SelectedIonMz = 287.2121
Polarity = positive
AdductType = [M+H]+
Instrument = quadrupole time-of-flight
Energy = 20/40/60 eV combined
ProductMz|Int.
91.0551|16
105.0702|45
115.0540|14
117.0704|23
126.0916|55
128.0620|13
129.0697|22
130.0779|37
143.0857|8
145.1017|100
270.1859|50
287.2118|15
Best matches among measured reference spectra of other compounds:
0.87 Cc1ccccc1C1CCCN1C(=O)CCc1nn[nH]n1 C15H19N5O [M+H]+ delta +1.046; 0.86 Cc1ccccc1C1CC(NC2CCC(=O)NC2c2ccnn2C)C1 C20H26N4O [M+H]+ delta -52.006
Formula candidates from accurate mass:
C18H26N2O (+1.1 ppm), C8H24F2N8O (+2.5 ppm), C15H27FN2O2 (-2.9 ppm), C13H26F4N2 (+5.6 ppm), C11H23FN8 (+6.5 ppm); 7 CHNOPSFCl formulas within 10 ppm
Based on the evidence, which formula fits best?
C18H26N2O
Top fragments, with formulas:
270.1859 C18H24NO+; 145.1017 C11H13+; 130.0779 C10H10+; 126.0916 C7H12NO+; 105.0702 C8H9+
Structure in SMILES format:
Cc1ccccc1C1CC(NC2CCC(=O)NC2(C)C)C1
